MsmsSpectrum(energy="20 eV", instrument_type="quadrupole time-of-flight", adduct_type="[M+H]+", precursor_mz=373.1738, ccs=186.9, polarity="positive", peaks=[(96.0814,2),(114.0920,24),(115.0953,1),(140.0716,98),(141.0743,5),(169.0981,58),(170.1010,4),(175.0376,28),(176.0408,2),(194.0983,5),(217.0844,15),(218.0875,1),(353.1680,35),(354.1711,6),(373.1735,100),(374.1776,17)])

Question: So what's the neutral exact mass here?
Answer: 372.1661
Question: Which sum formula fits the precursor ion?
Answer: C18H24F3N2O3+
Question: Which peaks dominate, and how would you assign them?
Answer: 353.1680 C18H23F2N2O3+, 175.0376 C8H6F3O+, 114.0920 C6H12NO+
Question: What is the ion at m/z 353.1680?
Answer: C18H23F2N2O3+
Question: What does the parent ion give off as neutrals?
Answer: FH (hydrogen fluoride) to 353.1680
Question: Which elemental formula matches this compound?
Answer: C18H23F3N2O3
Question: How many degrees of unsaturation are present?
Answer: 7
Question: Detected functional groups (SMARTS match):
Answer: urea; benzene ring; morpholine; trifluoromethyl
Question: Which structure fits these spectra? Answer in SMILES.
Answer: CC(C)Oc1ccc(CNC(=O)N2CC3CCC(C2)O3)c(C(F)(F)F)c1
